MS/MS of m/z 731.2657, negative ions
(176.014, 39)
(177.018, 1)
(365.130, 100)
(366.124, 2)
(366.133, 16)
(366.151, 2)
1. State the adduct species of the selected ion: [2M-H]-
2. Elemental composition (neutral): C16H22N4O4S
3. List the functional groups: sulfone; urea; benzene ring
4. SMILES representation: Cc1cc(C)c(CCNC(=O)Nc2nc(CS(C)(=O)=O)no2)c(C)c1
5. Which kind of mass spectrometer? Bruker timsTOF Pro 2
6. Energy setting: stepped 20/40/60 eV
7. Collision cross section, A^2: 271.8
